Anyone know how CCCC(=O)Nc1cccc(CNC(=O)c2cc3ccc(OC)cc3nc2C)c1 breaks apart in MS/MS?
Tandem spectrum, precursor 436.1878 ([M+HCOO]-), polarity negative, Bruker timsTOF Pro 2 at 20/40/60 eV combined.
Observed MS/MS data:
119.060 | 3 <C7H7N2->; 147.057 | 14 <C8H7N2O->; 157.053 | 33 <C10H7NO->; 162.092 | 4 <C10H12NO->; 172.079 | 3 <C11H10NO->; 189.104 | 4 <C11H13N2O->; 217.098 | 42 <C12H13N2O2->; 390.182 | 100 <C23H24N3O3->
